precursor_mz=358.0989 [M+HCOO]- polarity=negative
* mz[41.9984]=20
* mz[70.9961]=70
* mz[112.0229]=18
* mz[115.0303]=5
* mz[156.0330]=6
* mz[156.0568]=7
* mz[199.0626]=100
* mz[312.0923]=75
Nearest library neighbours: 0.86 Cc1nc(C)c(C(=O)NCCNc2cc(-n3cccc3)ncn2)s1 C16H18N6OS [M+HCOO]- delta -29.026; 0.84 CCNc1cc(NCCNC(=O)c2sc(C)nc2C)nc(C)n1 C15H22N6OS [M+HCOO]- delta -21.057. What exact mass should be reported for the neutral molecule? 313.0997. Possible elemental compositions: C12H22ClFNO3P (-0.9 ppm), C15H21ClNO2P (+2.7 ppm), C15H15N5OS (+3.1 ppm), C11H23NO5S2 (-3.4 ppm); 23 CHNOPSFCl formulas within 5 ppm. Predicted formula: C15H15N5OS. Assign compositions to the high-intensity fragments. 312.0923 C15H14N5OS-; 199.0626 C10H7N4O-; 156.0568 C9H6N3-; 112.0229 C5H6NS-; 41.9984 CNO-. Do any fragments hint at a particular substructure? 41.9984 = cyanate. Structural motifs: amide, benzene ring, thiazole. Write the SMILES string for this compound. Cc1nc(-c2cccc(NC(=O)c3sc(C)nc3C)c2)n[nH]1. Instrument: Orbitrap ID-X, MSn scans merged into one pseudo-MS2. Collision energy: stepped or merged NCE 15/20/40/60.
